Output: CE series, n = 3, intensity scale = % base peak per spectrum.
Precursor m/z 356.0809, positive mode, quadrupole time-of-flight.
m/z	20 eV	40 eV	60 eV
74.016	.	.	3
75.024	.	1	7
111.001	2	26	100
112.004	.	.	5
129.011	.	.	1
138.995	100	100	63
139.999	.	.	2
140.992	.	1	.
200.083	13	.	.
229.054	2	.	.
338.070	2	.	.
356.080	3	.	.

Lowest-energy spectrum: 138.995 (C7H4ClO+) on top. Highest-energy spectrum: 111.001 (C6H4Cl+) on top.
What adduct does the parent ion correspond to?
[M+H]+
What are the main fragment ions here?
138.995 C7H4ClO+; 111.001 C6H4Cl+
Suggest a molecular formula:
C18H14ClN3O3
Identify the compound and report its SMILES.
Cc1cc(C(=O)Nc2ccccc2NC(=O)c2ccc(Cl)cc2)on1
